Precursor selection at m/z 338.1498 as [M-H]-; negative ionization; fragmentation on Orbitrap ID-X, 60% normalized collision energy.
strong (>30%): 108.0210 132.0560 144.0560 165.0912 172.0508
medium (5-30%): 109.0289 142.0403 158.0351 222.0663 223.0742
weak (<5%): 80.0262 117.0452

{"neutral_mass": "339.1583", "precursor_ion": "C19H20N3O3-", "formula": "C19H21N3O3", "rdbe": "11", "smiles": "CCCCOc1cccc(OCC(=O)Nc2nc3ccccc3[nH]2)c1", "name": "N-(1H-benzimidazol-2-yl)-2-(3-butoxyphenoxy)acetamide"}
